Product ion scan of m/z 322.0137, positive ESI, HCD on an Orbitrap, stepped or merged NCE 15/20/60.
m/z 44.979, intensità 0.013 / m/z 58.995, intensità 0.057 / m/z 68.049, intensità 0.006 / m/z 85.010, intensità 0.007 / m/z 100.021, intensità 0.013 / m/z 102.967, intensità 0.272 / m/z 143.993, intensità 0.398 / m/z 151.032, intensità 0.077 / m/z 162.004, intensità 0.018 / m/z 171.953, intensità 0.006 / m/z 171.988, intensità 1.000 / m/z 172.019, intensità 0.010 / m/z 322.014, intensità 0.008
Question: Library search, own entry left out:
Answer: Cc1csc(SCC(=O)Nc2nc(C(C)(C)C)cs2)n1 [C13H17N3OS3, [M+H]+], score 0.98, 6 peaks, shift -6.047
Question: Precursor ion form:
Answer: [M+H]+
Question: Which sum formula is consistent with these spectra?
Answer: C13H11N3OS3
Question: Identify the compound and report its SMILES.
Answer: Cc1csc(SCC(=O)Nc2nc3ccccc3s2)n1
